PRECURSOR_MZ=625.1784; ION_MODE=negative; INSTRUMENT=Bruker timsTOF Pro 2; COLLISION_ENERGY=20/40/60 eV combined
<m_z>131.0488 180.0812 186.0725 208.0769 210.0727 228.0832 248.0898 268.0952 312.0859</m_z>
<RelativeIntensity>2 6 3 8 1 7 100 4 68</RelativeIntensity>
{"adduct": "[2M-H]-", "formula": "C15H14F3NO3", "precursor_ion": "C30H27F6N2O6-", "fragments": "268.0952 C14H13F3NO-; 228.0832 C14H11FNO-; 208.0769 C14H10NO-; 180.0812 C13H10N-", "smiles": "O=C(C1Cc2ccccc21)N1CCC(C(=O)O)(C(F)(F)F)C1", "name": "1-{bicyclo[4.2.0]octa-1,3,5-triene-7-carbonyl}-3-(trifluoromethyl)pyrrolidine-3-carboxylic acid"}
